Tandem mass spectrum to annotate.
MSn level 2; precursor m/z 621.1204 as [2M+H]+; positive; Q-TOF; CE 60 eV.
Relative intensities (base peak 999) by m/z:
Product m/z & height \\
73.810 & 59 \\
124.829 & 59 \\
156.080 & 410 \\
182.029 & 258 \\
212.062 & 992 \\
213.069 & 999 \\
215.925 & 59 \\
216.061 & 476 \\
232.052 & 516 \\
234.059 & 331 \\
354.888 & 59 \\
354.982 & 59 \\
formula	C12H14N4O2S2
name	N-methyl-1-[(1,2,3-thiadiazol-4-yl)methyl]-2,3-dihydro-1H-indole-5-sulfonamide
smiles	CNS(=O)(=O)c1ccc2c(c1)CCN2Cc1csnn1
